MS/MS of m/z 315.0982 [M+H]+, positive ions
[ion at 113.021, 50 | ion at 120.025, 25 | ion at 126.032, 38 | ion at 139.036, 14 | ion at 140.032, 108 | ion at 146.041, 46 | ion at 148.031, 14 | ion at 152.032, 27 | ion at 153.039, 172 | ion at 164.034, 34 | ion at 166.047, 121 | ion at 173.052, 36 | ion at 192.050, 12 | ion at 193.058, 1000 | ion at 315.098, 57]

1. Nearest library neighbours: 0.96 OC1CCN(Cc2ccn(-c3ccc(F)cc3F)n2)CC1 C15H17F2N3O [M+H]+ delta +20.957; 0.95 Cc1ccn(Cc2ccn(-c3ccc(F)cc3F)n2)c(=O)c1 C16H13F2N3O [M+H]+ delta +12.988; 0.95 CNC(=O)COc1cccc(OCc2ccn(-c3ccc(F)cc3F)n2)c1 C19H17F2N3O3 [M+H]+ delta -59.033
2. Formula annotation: C14H16F2N2O2S
3. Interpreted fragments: 193.058 C10H7F2N2+; 113.021 C6H3F2+
4. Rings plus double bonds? 7
5. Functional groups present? sulfone, benzene ring, pyrazole, aryl fluoride
6. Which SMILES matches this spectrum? CC(C)CS(=O)(=O)Cc1ccn(-c2ccc(F)cc2F)n1
7. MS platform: Bruker timsTOF Pro 2
8. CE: stepped 20/40/60 eV
9. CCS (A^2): 168.9
